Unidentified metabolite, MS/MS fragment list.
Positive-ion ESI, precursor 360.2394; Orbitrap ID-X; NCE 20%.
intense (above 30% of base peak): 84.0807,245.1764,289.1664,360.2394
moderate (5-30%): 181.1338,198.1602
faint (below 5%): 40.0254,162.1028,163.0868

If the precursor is [M+H]+, then M = 360.2394 - 1.0073 = 359.2321 Da.
11 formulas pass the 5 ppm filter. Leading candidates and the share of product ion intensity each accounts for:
C19H29N5O2 0.0 ppm, 99%
C10H31FN9O2P -0.3 ppm, 75%
C17H34N3O3P -4.6 ppm, 71%
Final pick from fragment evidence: C19H29N5O2, at 0.0 ppm, RDBE 8.
Observed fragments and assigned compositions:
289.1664 C15H21N4O2+, loss of pyrrolidine (C4H9N)
245.1764 C14H21N4+, loss of C5H9NO2
198.1602 C10H20N3O+, loss of C9H10N2O
181.1338 C10H17N2O+, loss of C9H13N3O
84.0807 C5H10N+, loss of C14H20N4O2; tetrahydropyridinium (piperidine type)
Rough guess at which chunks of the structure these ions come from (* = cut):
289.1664 *C(=O)N1CCCC(NC(=O)Cc2n[nH]c3c2CCCC3)C1
198.1602 *NC1CCCN(C(=O)N2CCCC2)C1
181.1338 *C1CCCN(C(=O)N2CCCC2)C1
84.0807 *C1CCCN(*)C1
Spectrum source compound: C(C(=O)NC1CCCN(C(=O)N2CCCC2)C1)c1n[nH]c2c1CCCC2, C19H29N5O2.
